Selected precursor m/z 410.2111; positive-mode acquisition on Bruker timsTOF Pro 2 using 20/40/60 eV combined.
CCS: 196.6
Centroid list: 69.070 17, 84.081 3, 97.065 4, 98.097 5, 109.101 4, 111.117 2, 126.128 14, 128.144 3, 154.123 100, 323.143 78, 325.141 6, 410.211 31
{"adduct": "[M+H]+", "neutral_mass": "409.2035", "formula": "C20H31N3O4S", "smiles": "CC1CCCC(C)N(C(=O)NCc2ccccc2S(=O)(=O)N2CCOCC2)C1"}
